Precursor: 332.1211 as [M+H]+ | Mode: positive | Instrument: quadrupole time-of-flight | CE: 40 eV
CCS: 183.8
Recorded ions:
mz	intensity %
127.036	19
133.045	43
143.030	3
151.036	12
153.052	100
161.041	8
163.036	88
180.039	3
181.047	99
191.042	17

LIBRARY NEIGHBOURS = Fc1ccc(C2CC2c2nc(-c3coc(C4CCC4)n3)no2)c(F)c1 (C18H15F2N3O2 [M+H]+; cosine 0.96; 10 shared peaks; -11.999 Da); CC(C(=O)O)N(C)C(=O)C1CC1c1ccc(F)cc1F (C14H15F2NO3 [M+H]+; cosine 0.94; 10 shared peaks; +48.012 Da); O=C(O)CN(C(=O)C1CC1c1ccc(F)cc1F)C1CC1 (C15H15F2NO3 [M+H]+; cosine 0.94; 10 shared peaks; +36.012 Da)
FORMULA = C17H15F2N3O2
FRAGMENTS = 191.042 C10H5F2N2+, 153.052 C9H7F2+, 151.036 C9H5F2+, 133.045 C9H6F+, 127.036 C7H5F2+
SMILES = CCCc1nc(-c2noc(C3CC3c3ccc(F)cc3F)n2)co1
